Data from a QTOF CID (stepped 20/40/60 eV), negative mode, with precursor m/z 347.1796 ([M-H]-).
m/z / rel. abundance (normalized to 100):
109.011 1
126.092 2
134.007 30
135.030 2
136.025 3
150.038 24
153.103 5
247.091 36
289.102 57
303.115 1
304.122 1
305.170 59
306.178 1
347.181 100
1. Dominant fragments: 305.170 C17H25N2OS-, 289.102 C15H17N2O2S-, 247.091 C13H15N2OS-
2. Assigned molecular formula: C19H28N2O2S
3. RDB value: 7
4. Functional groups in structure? amide, thioether, benzene ring, piperidine
5. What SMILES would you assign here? CC(=O)N1CCC(C(=O)NC(C)c2ccc(SC(C)C)cc2)CC1
6. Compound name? 1-acetyl-N-{1-[4-(propan-2-ylsulfanyl)phenyl]ethyl}piperidine-4-carboxamide
